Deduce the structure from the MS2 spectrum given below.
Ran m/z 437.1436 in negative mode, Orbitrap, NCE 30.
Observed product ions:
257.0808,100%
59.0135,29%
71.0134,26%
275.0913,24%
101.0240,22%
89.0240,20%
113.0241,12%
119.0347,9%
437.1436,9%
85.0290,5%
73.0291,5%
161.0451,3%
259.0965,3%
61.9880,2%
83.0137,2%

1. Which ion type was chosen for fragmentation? [M-H]-
2. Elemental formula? C21H26O10
3. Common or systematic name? Monnieriside g
4. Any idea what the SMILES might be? Cc1cc(=O)c2c(O)c3c(cc2o1)OC(C(C)(C)OC1OC(CO)C(O)C(O)C1O)C3
